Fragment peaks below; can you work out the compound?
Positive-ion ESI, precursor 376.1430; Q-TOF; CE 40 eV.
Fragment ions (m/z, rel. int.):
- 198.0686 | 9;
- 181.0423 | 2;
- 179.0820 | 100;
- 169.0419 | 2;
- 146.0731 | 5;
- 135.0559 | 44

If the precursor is [M+H]+, then M = 376.1430 - 1.0073 = 375.1357 Da.
Accurate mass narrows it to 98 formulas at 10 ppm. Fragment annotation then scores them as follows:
C14H19F2N5O5 +0.8 ppm, 100%
C19H22ClN3O3 +2.0 ppm, 100%
C17H21N5O3S -2.1 ppm, 100%
C18H22N3O4P +2.5 ppm, 100%
C19H22ClN3O3 and C14H19F2N5O5 explain the fragments about equally well. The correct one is C19H22ClN3O3 (+2.0 ppm, RDBE 10).
Key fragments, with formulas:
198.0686 C10H13ClNO+, loss of C9H10N2O2
179.0820 C9H11N2O2+, loss of C10H12ClNO
135.0559 C7H7N2O+, loss of C12H16ClNO2
Everything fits COc1cc2c(cc1Cl)CN(C(=O)c1n[nH]c3c1CC(C)OC3C)CC2, a C19H22ClN3O3 molecule.
